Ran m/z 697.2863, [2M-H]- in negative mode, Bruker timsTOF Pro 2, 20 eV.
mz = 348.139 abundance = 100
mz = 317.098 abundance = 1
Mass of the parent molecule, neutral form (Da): 349.1460. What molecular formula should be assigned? C17H23N3O3S.
